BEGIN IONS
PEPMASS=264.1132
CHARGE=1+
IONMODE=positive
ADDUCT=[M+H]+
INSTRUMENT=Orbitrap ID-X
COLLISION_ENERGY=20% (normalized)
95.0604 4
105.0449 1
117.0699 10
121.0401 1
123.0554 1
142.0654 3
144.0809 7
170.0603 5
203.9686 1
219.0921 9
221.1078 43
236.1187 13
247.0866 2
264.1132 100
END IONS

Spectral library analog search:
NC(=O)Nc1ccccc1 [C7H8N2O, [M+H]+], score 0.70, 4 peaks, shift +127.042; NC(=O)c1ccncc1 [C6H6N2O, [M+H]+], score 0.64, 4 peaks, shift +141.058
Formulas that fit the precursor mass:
C16H13N3O (+0.2 ppm), C8H14F5N3O (+0.8 ppm), C8H17N5O3S (+2.7 ppm); 6 CHNOPSFCl formulas within 5 ppm
Which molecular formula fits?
C16H13N3O
To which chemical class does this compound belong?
Pyrazolylpyridines
Does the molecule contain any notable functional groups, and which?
benzene ring, pyridine, pyrazole
Inferred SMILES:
O=c1c2c([nH]n1-c1ccccn1)CCc1ccccc1-2
Putative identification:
DMT1 blocker 2
